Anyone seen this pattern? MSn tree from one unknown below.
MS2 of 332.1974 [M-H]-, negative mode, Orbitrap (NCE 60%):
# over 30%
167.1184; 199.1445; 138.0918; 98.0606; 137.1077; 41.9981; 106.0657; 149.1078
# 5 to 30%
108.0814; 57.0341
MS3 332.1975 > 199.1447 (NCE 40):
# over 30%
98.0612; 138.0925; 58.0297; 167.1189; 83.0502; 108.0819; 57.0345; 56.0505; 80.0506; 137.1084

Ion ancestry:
C18H26N3O3- -(C8H7NO)-> C10H19N2O2-
Formula	C18H27N3O3
Smiles	COCC(C)NC(=O)C1CCCN(C(=O)Nc2cccc(C)c2)C1
